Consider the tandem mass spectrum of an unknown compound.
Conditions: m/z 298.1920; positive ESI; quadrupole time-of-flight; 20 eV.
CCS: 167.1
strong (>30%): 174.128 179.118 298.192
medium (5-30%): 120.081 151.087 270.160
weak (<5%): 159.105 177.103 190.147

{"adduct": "[M+H]+", "formula": "C18H23N3O", "smiles": "CCC1CN(C)c2ccccc2CN1C(=O)C1(C#N)CCC1"}
